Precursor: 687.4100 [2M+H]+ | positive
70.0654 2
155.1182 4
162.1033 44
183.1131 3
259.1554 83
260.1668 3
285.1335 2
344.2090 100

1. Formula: C18H25N5O2
2. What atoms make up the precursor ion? C36H51N10O4+
3. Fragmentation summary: 344.2090 C18H26N5O2+; 259.1554 C14H19N4O+; 162.1033 C9H12N3+
4. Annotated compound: (2S)-N2-(1,2-dimethyl-1H-1,3-benzodiazol-5-yl)-N1-(propan-2-yl)pyrrolidine-1,2-dicarboxamide
5. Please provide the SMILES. Cc1nc2cc(NC(=O)C3CCCN3C(=O)NC(C)C)ccc2n1C
6. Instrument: Bruker timsTOF Pro 2
7. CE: 40 eV
8. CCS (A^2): 263.8
